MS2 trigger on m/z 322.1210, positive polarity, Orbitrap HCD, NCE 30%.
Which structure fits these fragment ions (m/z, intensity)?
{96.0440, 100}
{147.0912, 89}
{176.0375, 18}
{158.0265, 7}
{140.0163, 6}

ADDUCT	[M+H]+
NEUTRAL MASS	321.1147
FORMULA	C15H19N3O3S
FRAGMENTS	147.0912 C9H11N2+
SMILES	n1oc(CC2CNCCS2(=O)=O)nc1-c1cc(C)cc(C)c1
